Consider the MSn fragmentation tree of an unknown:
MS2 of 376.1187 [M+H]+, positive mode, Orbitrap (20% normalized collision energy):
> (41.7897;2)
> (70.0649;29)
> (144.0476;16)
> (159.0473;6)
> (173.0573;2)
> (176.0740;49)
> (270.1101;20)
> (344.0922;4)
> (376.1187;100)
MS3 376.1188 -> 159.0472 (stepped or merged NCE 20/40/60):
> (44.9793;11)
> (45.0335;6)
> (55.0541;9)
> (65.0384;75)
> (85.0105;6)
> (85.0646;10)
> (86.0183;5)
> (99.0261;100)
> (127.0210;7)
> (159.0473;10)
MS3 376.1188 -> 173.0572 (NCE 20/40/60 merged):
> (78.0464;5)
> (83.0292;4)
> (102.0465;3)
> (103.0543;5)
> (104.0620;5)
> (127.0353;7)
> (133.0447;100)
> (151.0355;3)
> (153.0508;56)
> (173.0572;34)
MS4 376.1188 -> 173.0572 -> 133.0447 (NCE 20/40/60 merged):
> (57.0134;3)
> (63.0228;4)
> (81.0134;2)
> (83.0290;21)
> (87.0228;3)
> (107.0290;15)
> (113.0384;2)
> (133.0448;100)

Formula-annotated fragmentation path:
C17H21F3NO3S+ -(C10H10F3NO)-> C7H11O2S+
C17H21F3NO3S+ -(C8H13NO3S)-> C9H8F3+ -(F2H2)-> C9H6F+
Q: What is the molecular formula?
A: C17H20F3NO3S
Q: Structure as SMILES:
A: COC(=O)CSC1CCN(C(=O)CCc2ccc(C(F)(F)F)cc2)C1
